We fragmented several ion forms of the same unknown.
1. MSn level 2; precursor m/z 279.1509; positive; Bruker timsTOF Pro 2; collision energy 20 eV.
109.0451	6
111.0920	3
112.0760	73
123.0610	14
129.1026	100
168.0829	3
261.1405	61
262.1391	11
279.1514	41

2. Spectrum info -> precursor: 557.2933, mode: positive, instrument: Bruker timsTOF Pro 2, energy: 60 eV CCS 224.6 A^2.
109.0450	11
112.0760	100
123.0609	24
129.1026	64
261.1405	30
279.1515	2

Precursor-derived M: 278.1436 from 279.1509 as [M+H]+; 278.1430 from 557.2933 as [2M+H]+.
Formula: C15H19FN2O2
Fragments: from the [2M+H]+ precursor, 129.1026 C6H13N2O+; 123.0609 C8H8F+; 112.0760 C6H10NO+; 109.0450 C7H6F+
Smiles: c1cc(CCC(=O)NCC2(C)CCC(=O)N2)ccc1F
